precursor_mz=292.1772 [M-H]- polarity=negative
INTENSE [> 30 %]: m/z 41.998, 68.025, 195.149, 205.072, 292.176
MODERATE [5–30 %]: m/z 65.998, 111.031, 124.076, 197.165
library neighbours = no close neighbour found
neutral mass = 293.1852
candidate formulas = C9H24ClN9 (+0.5 ppm), C14H31NOS2 (-0.8 ppm), C13H27NO6 (+2.2 ppm), C14H23N5O2 (-2.4 ppm)
formula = C14H23N5O2
precursor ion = C14H22N5O2-
fragments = 205.072 C9H9N4O2-, 197.165 C11H21N2O-, 124.076 C7H10NO-, 111.031 C3H3N4O-, 68.025 C2H2N3-, 41.998 CNO-
diagnostic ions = 41.998 = cyanate
smiles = CC(C)C(C)NC(=O)C1CCN(C(=O)c2cn[nH]n2)CC1
instrument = Orbitrap ID-X
collision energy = 45% (normalized)
